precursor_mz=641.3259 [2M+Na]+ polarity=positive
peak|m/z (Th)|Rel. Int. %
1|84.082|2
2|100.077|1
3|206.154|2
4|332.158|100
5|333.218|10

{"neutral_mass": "309.1689", "formula": "C15H23N3O4", "fragments": "332.158 C15H23N3NaO4+", "smiles": "Cc1noc(COC2CN(C(=O)C3OCCC3C(C)C)C2)n1", "instrument": "Bruker timsTOF Pro 2", "collision_energy": "20/40/60 eV combined", "ccs": "261.4"}
